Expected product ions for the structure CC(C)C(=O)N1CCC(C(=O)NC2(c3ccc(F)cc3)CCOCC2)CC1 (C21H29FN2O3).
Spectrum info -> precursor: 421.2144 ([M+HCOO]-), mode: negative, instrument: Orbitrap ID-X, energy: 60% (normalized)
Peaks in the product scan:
strong (>30%): 44.9977 86.0606
medium (5-30%): 41.9981 154.1232 288.1395
